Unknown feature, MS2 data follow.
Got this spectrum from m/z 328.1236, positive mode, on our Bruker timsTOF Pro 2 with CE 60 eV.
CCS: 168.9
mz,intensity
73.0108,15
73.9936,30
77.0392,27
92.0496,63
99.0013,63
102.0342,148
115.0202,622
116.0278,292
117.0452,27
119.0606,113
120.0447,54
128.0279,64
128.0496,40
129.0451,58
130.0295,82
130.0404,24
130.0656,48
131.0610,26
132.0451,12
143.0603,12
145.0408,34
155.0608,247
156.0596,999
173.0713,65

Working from [M+H]+: M = 328.1236 - 1.0073 = 327.1163 Da.
Taking C16H17N5OS from the 50 candidates at 10 ppm (+2.9 ppm error, RDBE 11).
So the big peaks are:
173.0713 C10H9N2O+, loss of C6H9N3S
156.0596 C6H10N3S+, loss of C10H8N2O
155.0608 C10H7N2+, loss of C6H11N3OS
130.0295 C8H4NO+, loss of C8H14N4S
128.0279 C4H6N3S+, loss of C12H12N2O
119.0606 C7H7N2+, loss of C9H11N3OS
116.0278 C3H6N3S+, loss of C13H12N2O
102.0342 C7H4N+, loss of C9H14N4OS
92.0496 C6H6N+, loss of C10H12N4OS
Taken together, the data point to N-(2-cyanophenyl)-3-{[5-methyl-4-(prop-2-en-1-yl)-4H-1,2,4-triazol-3-yl]sulfanyl}propanamide (C16H17N5OS; C(C=C)n1c(C)nnc1SCCC(=O)Nc1ccccc1C#N).
Remember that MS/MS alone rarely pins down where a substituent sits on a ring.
